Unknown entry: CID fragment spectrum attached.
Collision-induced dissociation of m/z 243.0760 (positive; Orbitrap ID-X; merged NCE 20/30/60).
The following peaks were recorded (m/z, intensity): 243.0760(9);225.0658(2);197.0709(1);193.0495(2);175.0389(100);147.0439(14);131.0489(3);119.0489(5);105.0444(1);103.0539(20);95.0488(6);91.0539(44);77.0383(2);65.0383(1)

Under [M+H]+, neutral M equals 243.0760 - 1.0073 = 242.0687 Da.
My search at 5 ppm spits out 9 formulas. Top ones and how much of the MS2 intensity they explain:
C11H12F2N2S -0.8 ppm, 34%
C13H10N2O3 -1.7 ppm, 99%
C8H11ClN6O +1.8 ppm, 39%
C7H11N6O2P +2.5 ppm, 38%
C5H12ClFN6O2 -2.9 ppm, 98%
Selected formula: C13H10N2O3 (error -1.7 ppm, RDBE 10).
With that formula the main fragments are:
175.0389 C10H7O3+, loss of C3H4N2
147.0439 C9H7O2+, loss of C4H4N2O
131.0489 C9H7O+, loss of C4H4N2O2
119.0489 C8H7O+, loss of C5H4N2O2
103.0539 C8H7+, loss of C5H4N2O3
91.0539 C7H7+, loss of C6H4N2O3
Everything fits c1cnn(Cc2c(C(=O)O)oc3ccccc23)c1, a C13H10N2O3 molecule.
